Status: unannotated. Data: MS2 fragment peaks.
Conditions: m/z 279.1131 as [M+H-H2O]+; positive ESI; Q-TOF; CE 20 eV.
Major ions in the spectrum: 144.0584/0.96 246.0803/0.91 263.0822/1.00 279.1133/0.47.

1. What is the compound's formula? C17H16N2O3
2. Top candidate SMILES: COc1ccc(NC(=O)c2cccc3cc[nH]c23)cc1CO
3. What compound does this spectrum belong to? N-[3-(hydroxymethyl)-4-methoxyphenyl]-1H-indole-7-carboxamide
